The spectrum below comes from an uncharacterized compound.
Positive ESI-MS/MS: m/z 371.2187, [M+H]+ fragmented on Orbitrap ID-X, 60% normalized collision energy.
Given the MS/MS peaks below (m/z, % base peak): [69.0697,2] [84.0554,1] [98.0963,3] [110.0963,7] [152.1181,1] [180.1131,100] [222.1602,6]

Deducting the [M+H]+ adduct from the precursor gives 371.2187 - 1.0073 = 370.2114 Da.
26 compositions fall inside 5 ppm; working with C19H26N6O2 (-0.8 ppm; RDBE 10).
Annotated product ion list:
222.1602 C12H20N3O+, loss of C7H7N3O
180.1131 C9H14N3O+, loss of C10H13N3O
110.0963 C7H12N+, loss of C12H15N5O2
98.0963 C6H12N+, loss of C13H15N5O2
Likely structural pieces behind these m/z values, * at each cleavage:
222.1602 *CC1CCN(Cc2nc(C(C)C)no2)CC1
110.0963 *CC1CCN(C*)CC1
Assigned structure Cc1cn2nc(OCC3CCN(Cc4nc(C(C)C)no4)CC3)ccc2n1; molecular formula C19H26N6O2.
